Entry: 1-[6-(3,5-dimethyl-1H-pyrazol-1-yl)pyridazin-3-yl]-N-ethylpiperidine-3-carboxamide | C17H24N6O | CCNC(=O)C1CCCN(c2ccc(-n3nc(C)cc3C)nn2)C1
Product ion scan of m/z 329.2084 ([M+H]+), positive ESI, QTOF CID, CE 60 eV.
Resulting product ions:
strong (>30%): 67.0548 [C5H7+] 95.0606 [C5H7N2+] 97.0770 [C5H9N2+] 119.0608 [C7H7N2+] 132.0565 [C7H6N3+] 133.0770 [C8H9N2+] 134.0717 [C7H8N3+] 160.0880 [C9H10N3+] 173.0821 [C9H9N4+] 191.0931 [C9H11N4O+] 202.1094 [C10H12N5+] 214.1088 [C11H12N5+] 228.1237 [C12H14N5+] 256.1558 [C14H18N5+]
medium (5-30%): 105.0454 [C6H5N2+] 146.0720 [C8H8N3+]
CCS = 184.2
